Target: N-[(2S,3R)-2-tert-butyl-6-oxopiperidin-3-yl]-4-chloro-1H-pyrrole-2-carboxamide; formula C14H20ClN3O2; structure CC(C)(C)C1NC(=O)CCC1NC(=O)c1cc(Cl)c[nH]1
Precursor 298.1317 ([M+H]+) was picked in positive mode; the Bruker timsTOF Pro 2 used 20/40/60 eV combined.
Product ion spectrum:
strong (>30%): 171.1497 [C9H19N2O+] 84.0446 [C4H6NO+] 127.9899 [C5H3ClNO+] 298.1319 [C14H21ClN3O2+]
medium (5-30%): 98.0603 [C5H8NO+] 154.1228 [C9H16NO+] 99.9950 [C4H3ClN+]
